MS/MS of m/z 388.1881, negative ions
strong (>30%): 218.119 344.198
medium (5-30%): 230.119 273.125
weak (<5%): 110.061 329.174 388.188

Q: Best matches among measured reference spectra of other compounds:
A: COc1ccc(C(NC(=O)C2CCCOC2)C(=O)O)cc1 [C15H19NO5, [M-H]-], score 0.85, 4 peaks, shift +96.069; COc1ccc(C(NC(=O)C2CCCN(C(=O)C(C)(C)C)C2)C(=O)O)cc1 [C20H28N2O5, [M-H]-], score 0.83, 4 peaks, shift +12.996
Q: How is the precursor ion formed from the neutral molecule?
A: [M-H]-
Q: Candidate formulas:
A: C20H27N3O5 (+0.8 ppm), C17H28FN3O6 (-2.2 ppm), C23H26F3NO (-3.3 ppm), C11H32N7O4PS (-5.2 ppm); 75 CHNOPSFCl formulas within 10 ppm
Q: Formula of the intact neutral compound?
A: C20H27N3O5
Q: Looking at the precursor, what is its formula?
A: C20H26N3O5-
Q: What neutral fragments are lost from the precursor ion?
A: CO2 (carbon dioxide) to 344.198
Q: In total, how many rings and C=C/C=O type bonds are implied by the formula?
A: 9
Q: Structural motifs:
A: carboxylic acid, amide, methoxy, urea, benzene ring, piperidine, pyrrolidine
Q: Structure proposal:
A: COc1ccc(C(NC(=O)C2CCCN(C(=O)N3CCCC3)C2)C(=O)O)cc1
Q: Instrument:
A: Bruker timsTOF Pro 2
Q: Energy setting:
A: 20 eV
Q: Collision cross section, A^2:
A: 201.5
